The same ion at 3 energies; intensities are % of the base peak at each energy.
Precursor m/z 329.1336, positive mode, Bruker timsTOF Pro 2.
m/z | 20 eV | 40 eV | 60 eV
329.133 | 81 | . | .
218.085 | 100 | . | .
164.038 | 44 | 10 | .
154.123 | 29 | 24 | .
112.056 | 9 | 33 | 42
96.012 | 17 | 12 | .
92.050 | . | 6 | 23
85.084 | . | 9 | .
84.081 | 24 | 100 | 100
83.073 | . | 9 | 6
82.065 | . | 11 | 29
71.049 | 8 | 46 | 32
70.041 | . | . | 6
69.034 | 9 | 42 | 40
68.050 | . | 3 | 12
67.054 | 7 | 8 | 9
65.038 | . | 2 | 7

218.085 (C9H16NO3S+) rules the low-energy spectrum, and 84.081 (C5H10N+) rules the high-energy one.
1. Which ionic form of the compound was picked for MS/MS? [M+H]+
2. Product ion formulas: 218.085 C9H16NO3S+; 164.038 C5H10NO3S+; 112.056 C6H7FN+; 96.012 CH6NO2S+; 92.050 C6H6N+; 84.081 C5H10N+; 82.065 C5H8N+; 71.049 C4H7O+
3. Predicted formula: C15H21FN2O3S
4. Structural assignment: O=S(=O)(C1CCOC1)N1CCC(Nc2ccccc2F)CC1
5. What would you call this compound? N-(2-fluorophenyl)-1-(oxolane-3-sulfonyl)piperidin-4-amine
